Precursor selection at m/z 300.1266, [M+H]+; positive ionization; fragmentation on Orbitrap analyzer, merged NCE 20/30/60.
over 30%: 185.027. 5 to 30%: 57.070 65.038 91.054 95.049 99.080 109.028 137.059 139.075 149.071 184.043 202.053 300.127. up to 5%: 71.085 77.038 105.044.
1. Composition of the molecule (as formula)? C14H21NO4S
2. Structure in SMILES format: CCOc1ccc(S(=O)(=O)NC(=O)CC(C)(C)C)cc1
